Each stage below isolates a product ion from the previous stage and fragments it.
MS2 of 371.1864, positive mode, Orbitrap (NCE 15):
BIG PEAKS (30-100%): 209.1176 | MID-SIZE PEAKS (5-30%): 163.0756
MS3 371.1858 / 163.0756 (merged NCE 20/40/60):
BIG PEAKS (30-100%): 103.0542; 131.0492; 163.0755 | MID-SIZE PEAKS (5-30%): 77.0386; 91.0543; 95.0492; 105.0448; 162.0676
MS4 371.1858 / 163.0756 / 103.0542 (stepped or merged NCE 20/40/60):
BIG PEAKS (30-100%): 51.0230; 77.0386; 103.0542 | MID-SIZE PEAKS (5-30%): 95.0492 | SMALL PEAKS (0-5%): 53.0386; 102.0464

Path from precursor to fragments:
C22H27O5+, minus C12H16O3 gives C10H11O2+, minus C2H4O2 gives C8H7+
What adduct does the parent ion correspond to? [M+H-H2O]+
Neutral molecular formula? C22H28O6
Output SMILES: c1c(C=CCO)ccc(OC(C)Cc2cc(OC)c(OC)c(OC)c2)c1OC
